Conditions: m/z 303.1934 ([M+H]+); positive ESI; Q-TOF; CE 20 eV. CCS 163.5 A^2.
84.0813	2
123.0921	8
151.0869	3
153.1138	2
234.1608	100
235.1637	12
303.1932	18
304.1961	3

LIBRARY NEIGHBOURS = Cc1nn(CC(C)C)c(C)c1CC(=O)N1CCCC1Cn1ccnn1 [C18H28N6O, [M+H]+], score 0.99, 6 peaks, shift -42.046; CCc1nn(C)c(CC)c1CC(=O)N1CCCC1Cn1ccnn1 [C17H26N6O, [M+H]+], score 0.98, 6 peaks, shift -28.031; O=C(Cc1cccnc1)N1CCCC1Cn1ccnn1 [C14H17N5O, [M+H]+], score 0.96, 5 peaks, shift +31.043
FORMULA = C15H22N6O
SMILES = Cc1nn(C)c(C)c1CC(=O)N1CCCC1Cn1ccnn1
